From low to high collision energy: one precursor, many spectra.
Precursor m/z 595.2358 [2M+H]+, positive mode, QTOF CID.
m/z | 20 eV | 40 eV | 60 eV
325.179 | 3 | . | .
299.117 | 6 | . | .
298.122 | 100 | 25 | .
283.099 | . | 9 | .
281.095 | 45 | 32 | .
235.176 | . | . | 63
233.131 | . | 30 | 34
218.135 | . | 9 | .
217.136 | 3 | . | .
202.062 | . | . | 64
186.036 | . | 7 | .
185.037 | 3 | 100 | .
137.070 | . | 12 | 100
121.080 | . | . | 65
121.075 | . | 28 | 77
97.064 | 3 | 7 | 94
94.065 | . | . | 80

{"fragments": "298.122 C13H20N3O3S+; 281.095 C13H17N2O3S+; 185.037 C7H9N2O2S+; 121.075 C7H9N2+; 97.064 C6H9O+; 94.065 C6H8N+", "formula": "C13H19N3O3S", "name": "(1S)-2,2-dimethyl-N-[2-(methylamino)-5-sulfamoylphenyl]cyclopropane-1-carboxamide", "smiles": "CNc1ccc(S(N)(=O)=O)cc1NC(=O)C1CC1(C)C"}
